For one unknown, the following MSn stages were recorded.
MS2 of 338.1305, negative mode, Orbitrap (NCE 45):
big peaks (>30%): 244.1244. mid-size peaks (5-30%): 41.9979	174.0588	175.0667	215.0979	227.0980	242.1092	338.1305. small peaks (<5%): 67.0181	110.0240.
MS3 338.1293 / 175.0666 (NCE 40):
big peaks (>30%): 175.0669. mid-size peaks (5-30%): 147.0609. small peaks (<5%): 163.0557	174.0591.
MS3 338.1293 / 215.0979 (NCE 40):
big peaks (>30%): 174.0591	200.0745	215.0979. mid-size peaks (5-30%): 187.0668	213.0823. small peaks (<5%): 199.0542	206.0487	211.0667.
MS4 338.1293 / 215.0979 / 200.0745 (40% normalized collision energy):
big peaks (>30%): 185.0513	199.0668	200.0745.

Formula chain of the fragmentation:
C19H17FN3O2-, minus C9H9NO2 gives C10H8FN2-
C19H17FN3O2-, minus C6H5NO2 gives C13H12FN2-, minus CH3 gives C12H9FN2-
1. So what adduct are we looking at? [M-H]-
2. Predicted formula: C19H18FN3O2
3. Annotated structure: O=C(c1ccoc1)N1CCCC(c2cc(-c3ccc(F)cc3)n[nH]2)C1
4. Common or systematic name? 3-[3-(4-FLUOROPHENYL)-1H-PYRAZOL-5-YL]-1-(FURAN-3-CARBONYL)PIPERIDINE
